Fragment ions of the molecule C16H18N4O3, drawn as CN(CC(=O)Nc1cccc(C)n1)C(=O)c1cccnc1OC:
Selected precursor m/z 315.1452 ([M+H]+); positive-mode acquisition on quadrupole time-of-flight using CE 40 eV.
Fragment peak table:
[78.034,6]; [80.050,3]; [92.050,3]; [106.029,2]; [109.076,11]; [136.040,100]; [207.077,4]; [226.098,2]
